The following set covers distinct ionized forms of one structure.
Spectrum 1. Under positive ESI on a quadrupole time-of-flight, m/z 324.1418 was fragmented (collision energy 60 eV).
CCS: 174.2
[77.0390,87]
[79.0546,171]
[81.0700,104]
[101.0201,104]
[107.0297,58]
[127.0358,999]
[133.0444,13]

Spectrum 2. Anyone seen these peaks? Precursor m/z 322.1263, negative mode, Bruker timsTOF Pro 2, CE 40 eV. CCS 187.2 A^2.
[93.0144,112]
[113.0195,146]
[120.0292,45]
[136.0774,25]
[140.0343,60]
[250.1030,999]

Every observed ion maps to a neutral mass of 323.1345 from 324.1418 as [M+H]+, 323.1336 from 322.1263 as [M-H]-.
Which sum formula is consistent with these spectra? C17H19F2NO3
Can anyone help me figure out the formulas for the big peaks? from the [M-H]- precursor, 250.1030 C17H13FN-; 140.0343 C6H6NO3-; 113.0195 C6H3F2-; 93.0144 C6H2F-
Write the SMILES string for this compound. O=C(O)CCN(Cc1ccc(F)c(F)c1)C(=O)C1CC1C1CC1
Identified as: 3-(1-{[1,1'-bi(cyclopropane)]-2-yl}-N-[(3,4-difluorophenyl)methyl]formamido)propanoic acid
